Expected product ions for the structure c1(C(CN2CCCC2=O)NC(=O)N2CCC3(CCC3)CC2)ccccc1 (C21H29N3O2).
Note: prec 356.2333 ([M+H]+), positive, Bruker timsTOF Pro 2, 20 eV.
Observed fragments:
strong (>30%): 126.1283 188.1081 231.1138
medium (5-30%): 356.2344 187.1240
CCS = 191.8
